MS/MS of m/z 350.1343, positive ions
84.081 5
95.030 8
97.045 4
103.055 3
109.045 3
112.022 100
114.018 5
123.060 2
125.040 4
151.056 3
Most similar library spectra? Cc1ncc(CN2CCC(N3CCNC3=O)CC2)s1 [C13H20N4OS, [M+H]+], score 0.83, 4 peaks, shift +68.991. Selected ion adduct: [M+H]+. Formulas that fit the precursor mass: C15H14F3N7 (+2.1 ppm), C17H20FN3O2S (+2.9 ppm), C9H25ClN5O5P (-3.3 ppm), C14H16FN7O3 (-8.1 ppm); 75 CHNOPSFCl formulas within 10 ppm. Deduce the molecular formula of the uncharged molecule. C17H20FN3O2S. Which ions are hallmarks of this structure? 109.045 = fluorobenzyl, 84.081 = tetrahydropyridinium (piperidine type). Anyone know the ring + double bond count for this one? 9. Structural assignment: CC(NC(=O)N1CCC(Oc2ccc(F)cc2)CC1)c1nccs1. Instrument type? Bruker timsTOF Pro 2. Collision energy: 60 eV. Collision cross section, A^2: 186.7.
